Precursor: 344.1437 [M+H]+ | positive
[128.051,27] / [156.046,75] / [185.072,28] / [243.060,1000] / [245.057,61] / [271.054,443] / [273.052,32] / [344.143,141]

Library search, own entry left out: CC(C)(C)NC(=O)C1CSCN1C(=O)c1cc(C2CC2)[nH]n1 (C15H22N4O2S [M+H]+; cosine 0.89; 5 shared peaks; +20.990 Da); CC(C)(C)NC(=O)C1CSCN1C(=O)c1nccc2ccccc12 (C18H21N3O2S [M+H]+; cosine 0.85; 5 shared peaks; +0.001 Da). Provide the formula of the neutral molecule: C18H21N3O2S. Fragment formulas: 271.054 C14H11N2O2S+, 243.060 C13H11N2OS+, 156.046 C10H6NO+. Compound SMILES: CC(C)N(C)C(=O)C1CSCN1C(=O)c1ccc2ccccc2n1. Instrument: Bruker timsTOF Pro 2. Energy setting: 20 eV. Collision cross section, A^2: 179.1.
